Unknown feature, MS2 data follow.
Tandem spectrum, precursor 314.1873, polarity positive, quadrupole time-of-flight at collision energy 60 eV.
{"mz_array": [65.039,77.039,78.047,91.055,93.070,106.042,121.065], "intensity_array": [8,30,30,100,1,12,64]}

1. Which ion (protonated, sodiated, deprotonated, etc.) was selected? [M+H]+
2. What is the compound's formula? C18H23N3O2
3. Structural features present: lactam, methoxy, benzene ring, pyrazole
4. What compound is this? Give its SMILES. COc1cccc(Cn2nc(C)c(C3CCCC(=O)N3)c2C)c1
5. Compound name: 6-{1-[(3-methoxyphenyl)methyl]-3,5-dimethyl-1H-pyrazol-4-yl}piperidin-2-one
